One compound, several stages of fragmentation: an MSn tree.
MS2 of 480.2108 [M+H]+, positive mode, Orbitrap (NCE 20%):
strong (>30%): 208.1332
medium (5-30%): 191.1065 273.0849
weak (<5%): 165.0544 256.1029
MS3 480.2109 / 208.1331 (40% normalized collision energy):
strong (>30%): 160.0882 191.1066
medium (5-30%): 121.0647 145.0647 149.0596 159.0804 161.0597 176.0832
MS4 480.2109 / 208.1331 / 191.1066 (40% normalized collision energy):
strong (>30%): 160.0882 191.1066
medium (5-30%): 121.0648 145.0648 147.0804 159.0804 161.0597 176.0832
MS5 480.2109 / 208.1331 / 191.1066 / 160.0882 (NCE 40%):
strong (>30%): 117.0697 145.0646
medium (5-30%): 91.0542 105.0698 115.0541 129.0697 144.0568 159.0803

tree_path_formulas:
C24H29F3N3O4+, minus C12H11F3N2O2 gives C12H18NO2+, minus H3N gives C12H15O2+, minus CH3O gives C11H12O+
{"formula": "C24H28F3N3O4", "smiles": "COc1ccc(C2CCCN2C(=O)Nc2cc(C(F)(F)F)ccc2N2CCOCC2)cc1OC"}
